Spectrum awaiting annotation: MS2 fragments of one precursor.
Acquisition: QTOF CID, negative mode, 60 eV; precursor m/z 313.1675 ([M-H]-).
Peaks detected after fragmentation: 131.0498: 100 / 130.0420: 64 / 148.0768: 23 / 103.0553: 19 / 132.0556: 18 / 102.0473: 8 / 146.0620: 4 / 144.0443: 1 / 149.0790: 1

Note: [M-H]- assumed; M = 313.1675 + 1.0073 = 314.1748 Da.
Within 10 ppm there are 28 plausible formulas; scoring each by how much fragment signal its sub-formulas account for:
C10H22N10S -0.6 ppm, 100%
C17H22N4O2 +1.6 ppm, 100%
C14H23FN4O3 -2.0 ppm, 100%
C10H19FN10O +6.5 ppm, 100%
Fragments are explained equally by C17H22N4O2 and C10H22N10S; identified formula C17H22N4O2 (+1.6 ppm, RDBE 9).
How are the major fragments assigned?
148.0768 C9H10NO-, loss of C8H11N3O
131.0498 C9H7O-, loss of C8H14N4O
130.0420 C7H4N3-, loss of C10H17NO2
103.0553 C8H7-, loss of C9H14N4O2
102.0473 C8H6-, loss of C9H15N4O2
Assign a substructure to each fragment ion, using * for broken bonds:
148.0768 *NC1CCc2c(O)cccc21
131.0498 *C1CCc2c(O)cccc21
Result: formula C17H22N4O2, SMILES CC(C)Cn1cc(NC(=O)NC2CCc3c(O)cccc32)cn1
